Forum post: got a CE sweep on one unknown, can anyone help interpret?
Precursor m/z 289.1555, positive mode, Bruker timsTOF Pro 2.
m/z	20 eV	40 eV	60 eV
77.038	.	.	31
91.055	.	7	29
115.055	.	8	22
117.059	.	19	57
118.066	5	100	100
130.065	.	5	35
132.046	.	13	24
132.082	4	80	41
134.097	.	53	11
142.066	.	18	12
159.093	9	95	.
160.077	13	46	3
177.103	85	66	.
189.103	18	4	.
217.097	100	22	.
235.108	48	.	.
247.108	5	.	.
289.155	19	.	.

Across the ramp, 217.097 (C12H13N2O2+) is the base peak at the low end and 118.066 (C8H8N+) at the high end.
ADDUCT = [M+H]+
FRAGMENTS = 235.108 C12H15N2O3+, 217.097 C12H13N2O2+, 189.103 C11H13N2O+, 177.103 C10H13N2O+, 160.077 C10H10NO+, 159.093 C10H11N2+, 142.066 C10H8N+, 134.097 C9H12N+
FORMULA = C16H20N2O3
SMILES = c1ccc2c(c1)N(C(=O)COCC1CC1)CC(C)NC2=O
